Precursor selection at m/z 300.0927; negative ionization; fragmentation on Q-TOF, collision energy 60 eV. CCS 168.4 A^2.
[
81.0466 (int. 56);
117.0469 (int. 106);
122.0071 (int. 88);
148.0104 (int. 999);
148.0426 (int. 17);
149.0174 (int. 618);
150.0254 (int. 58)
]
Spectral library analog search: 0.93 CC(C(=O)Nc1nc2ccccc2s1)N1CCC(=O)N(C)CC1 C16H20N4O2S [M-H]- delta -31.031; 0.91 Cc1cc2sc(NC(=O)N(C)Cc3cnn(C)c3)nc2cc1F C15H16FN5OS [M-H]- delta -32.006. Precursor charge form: [M-H]-. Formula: C14H15N5OS. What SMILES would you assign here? Cc1cc(C(=O)NCCNc2nc3ccccc3s2)[nH]n1.
